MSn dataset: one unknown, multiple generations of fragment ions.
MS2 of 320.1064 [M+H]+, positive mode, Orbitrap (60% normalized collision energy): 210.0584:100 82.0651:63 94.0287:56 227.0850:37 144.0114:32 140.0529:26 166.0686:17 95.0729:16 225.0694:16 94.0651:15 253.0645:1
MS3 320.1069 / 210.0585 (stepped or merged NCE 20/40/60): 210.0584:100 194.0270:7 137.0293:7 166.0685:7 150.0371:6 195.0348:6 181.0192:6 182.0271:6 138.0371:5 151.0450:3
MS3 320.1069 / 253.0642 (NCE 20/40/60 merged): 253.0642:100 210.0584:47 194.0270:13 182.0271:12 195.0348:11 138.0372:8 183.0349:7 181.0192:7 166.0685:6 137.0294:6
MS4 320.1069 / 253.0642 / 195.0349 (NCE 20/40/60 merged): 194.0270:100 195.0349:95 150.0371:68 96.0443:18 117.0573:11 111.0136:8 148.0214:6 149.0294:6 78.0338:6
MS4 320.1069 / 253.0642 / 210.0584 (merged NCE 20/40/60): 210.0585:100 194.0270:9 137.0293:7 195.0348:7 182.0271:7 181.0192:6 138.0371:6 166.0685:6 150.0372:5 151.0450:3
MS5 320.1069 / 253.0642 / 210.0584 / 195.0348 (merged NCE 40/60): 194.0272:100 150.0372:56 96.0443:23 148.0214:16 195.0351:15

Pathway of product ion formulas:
C15H18N3O3S+, minus C5H6N2O gives C10H12NO2S+
C15H18N3O3S+, minus C4H5N gives C11H13N2O3S+, minus C2H4NO gives C9H9NO2S+
C15H18N3O3S+, minus C4H5N gives C11H13N2O3S+, minus CHNO gives C10H12NO2S+, minus CH3 gives C9H9NO2S+
1. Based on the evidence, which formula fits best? C15H17N3O3S
2. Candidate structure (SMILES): O=C(c1ccc[nH]1)N1CCC(c2nc(C)c(C(=O)O)s2)CC1
